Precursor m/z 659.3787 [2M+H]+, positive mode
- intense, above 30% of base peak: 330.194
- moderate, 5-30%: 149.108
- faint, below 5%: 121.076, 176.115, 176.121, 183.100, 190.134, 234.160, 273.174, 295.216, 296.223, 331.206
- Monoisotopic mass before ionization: 329.1852
- Formula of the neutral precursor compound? C17H23N5O2
- Unsaturation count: 9
- Give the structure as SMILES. Cn1c(C2CC2)nc2c1CCN(Cc1cc(=O)n(C)c(=O)n1C)C2
- Instrument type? Bruker timsTOF Pro 2
- Which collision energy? 60 eV
- Collision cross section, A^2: 237.5
